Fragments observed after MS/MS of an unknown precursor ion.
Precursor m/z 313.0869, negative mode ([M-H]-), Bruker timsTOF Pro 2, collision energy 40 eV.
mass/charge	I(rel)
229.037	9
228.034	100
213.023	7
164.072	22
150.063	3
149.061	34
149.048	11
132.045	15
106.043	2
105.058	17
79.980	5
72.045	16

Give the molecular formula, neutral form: C13H18N2O5S. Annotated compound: methyl 2-methyl-3-{[2-(methylcarbamoyl)ethyl]sulfamoyl}benzoate. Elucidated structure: CNC(=O)CCNS(=O)(=O)c1cccc(C(=O)OC)c1C.
